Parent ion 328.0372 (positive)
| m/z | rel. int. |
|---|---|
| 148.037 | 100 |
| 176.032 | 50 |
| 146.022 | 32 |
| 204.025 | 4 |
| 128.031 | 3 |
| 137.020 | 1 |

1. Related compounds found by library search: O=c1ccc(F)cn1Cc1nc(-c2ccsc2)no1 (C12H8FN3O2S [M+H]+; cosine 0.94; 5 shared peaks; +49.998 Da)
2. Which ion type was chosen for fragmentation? [M+H]+
3. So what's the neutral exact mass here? 327.0289
4. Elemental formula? C13H8F3N3O2S
5. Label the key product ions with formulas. 176.032 C7H5F3NO+; 148.037 C6H5F3N+; 146.022 C6H3F3N+; 128.031 C6H4F2N+
6. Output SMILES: O=c1c(C(F)(F)F)cccn1Cc1nc(-c2ccsc2)no1
7. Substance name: 1-{[3-(thiophen-3-yl)-1,2,4-oxadiazol-5-yl]methyl}-3-(trifluoromethyl)-1,2-dihydropyridin-2-one
8. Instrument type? Bruker timsTOF Pro 2
9. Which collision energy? 40 eV
10. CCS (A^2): 165.7
